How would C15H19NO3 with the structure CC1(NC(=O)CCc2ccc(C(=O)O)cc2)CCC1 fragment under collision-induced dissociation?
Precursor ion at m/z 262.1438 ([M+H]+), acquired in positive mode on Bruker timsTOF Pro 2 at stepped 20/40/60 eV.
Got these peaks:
strong (>30%): 105.0706 131.0498 149.0606 176.0715 194.0818
medium (5-30%): 77.0390 91.0548 103.0547 107.0497 135.0445 262.1444
